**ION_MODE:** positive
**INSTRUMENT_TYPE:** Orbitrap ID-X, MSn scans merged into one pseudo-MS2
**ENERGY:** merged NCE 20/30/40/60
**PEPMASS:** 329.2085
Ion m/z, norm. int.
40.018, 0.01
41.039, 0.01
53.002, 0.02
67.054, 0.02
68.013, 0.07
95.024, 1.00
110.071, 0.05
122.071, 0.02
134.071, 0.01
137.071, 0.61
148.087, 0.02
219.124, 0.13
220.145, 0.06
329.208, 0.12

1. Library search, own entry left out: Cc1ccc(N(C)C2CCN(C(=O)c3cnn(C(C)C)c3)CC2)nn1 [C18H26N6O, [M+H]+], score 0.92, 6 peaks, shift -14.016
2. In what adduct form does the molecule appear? [M+H]+
3. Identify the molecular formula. C17H24N6O
4. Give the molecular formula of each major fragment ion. 220.145 C12H18N3O+; 219.124 C11H15N4O+; 137.071 C7H9N2O+; 110.071 C5H8N3+; 95.024 C4H3N2O+; 68.013 C3H2NO+
5. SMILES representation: CC(C)n1cc(C(=O)N2CCC(N(C)c3cccnn3)CC2)cn1
